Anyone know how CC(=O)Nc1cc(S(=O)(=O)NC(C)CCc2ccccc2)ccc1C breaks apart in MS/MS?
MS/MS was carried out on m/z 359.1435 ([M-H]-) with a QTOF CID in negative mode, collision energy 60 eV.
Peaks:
196.0774 9
185.0384 29
148.0764 8
147.0708 15
147.0670 7
132.0453 3
105.0585 100
63.9626 16
